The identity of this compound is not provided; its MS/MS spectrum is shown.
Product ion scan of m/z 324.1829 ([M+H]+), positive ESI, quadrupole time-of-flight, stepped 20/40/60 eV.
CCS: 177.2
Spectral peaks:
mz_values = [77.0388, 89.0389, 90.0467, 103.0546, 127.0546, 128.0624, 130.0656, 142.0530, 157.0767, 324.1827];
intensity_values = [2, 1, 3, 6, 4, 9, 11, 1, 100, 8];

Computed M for [M+H]+: 324.1829 - 1.0073 = 323.1756
Within 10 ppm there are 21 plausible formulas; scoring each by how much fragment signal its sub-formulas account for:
C15H22FN5O2 -0.4 ppm, 100%
C16H26N3O2P -2.0 ppm, 100%
C18H21N5O +3.1 ppm, 100%
C15H25N5OS -7.3 ppm, 100%
Parsimony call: C18H21N5O (+3.1 ppm, RDBE 11) beats C15H22FN5O2, which covers the fragments equally but needs more heteroatom kinds.
How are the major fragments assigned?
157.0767 C10H9N2+, loss of C8H13N3O
130.0656 C9H8N+, loss of C9H14N4O
128.0624 C10H8+, loss of C8H14N5O
127.0546 C10H7+, loss of C8H15N5O
103.0546 C8H7+, loss of C10H15N5O
With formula C18H21N5O, the structure that explains the spectrum is c1cnn(CC2CN(Cc3ccc(-n4cccn4)cc3)CCO2)c1.
